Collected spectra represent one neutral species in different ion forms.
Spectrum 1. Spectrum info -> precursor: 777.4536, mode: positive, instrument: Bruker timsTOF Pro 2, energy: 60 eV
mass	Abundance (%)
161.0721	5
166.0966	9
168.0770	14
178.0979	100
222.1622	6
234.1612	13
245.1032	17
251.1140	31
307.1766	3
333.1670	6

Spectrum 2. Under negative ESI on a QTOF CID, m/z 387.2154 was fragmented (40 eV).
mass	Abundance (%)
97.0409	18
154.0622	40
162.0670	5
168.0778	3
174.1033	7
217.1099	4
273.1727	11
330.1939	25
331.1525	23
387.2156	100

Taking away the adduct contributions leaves 388.2232 from 777.4536 as [2M+H]+; 388.2227 from 387.2154 as [M-H]-.
{"formula": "C19H28N6O3", "fragments": "from the [2M+H]+ precursor, 251.1140 C11H15N4O3+, 245.1032 C12H13N4O2+, 234.1612 C13H20N3O+, 178.0979 C9H12N3O+, 168.0770 C7H10N3O2+", "smiles": "C1(=O)CC(CNc2cc(=O)n(C)c(=O)n2C)C(c2cnn(C)c2)N1C(C)(C)C"}
